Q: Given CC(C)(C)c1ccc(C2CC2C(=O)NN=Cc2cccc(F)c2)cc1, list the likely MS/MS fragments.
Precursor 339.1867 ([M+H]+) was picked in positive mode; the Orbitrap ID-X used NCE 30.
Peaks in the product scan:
MZ <- c(57.070, 145.065, 117.070, 283.126, 339.188, 160.088, 160.076, 205.078, 122.040, 139.067, 132.081, 115.055, 217.147, 162.092, 196.064, 216.140, 165.047, 84.044)
abundance <- c(100, 71, 69, 67, 42, 40, 35, 32, 26, 24, 22, 19, 16, 14, 12, 10, 10, 8)
ion <- c("C4H9+", "C10H9O+", "C9H9+", "C17H16FN2O+", "C21H24FN2O+", NA, "C10H10NO+", "C11H10FN2O+", "C7H5FN+", "C7H8FN2+", "C9H10N+", "C9H7+", "C14H19NO+", "C10H12NO+", NA, "C14H18NO+", "C8H6FN2O+", "C4H6NO+")
